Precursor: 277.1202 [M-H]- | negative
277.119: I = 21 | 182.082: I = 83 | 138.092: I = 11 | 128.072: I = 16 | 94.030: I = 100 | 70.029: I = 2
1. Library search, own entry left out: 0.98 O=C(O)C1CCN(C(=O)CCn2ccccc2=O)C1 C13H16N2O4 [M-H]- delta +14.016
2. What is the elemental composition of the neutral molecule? C14H18N2O4
3. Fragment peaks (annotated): 182.082 C9H12NO3-, 128.072 C6H10NO2-, 94.030 C5H4NO-
4. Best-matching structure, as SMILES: CC1(C(=O)O)CCN(C(=O)CCn2ccccc2=O)C1
5. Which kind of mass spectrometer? Bruker timsTOF Pro 2
6. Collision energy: stepped 20/40/60 eV
7. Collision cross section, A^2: 237.4
